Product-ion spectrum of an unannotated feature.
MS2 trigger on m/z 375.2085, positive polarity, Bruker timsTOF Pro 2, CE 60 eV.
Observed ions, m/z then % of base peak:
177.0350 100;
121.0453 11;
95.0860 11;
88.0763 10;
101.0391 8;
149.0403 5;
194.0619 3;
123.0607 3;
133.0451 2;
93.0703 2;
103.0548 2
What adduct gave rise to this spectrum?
[M+H]+
Neutral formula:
C21H27FN2O3
Structure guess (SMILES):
Cc1c(C(=O)NCC2(N3CCOCC3)CCCCC2)oc2c(F)cccc12
